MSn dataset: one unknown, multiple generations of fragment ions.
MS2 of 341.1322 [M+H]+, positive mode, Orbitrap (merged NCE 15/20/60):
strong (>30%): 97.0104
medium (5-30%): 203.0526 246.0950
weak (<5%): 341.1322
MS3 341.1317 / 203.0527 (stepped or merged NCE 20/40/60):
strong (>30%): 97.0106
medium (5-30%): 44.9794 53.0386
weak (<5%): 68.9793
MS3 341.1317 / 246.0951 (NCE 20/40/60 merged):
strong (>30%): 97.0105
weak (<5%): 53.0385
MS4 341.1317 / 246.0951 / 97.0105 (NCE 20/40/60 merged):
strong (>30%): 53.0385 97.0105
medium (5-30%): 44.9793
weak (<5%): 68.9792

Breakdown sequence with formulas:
C19H21N2O2S+, minus C7H10N2O gives C12H11OS+
C19H21N2O2S+, minus C5H5NO gives C14H16NOS+, minus C9H11NO gives C5H5S+
Q: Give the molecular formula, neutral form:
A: C19H20N2O2S
Q: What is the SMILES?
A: c1csc(COc2ccc(CNCCOc3ccccn3)cc2)c1
